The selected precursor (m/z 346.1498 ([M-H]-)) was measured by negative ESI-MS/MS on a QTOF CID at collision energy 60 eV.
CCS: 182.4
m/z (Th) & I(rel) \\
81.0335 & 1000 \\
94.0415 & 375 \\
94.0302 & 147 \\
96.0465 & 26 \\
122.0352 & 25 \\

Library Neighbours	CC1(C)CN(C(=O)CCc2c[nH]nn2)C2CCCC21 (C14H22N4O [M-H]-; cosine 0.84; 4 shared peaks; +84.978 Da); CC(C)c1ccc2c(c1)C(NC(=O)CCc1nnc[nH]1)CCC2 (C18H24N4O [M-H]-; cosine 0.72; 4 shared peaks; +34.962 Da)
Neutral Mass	347.1569
Formula	C14H20F3N5O2
Fragments	94.0415 C4H4N3-, 94.0302 C5H4NO-
Smiles	CN(C)C(=O)Cn1ccc(NC(=O)NC(C)(C2CC2)C(F)(F)F)n1
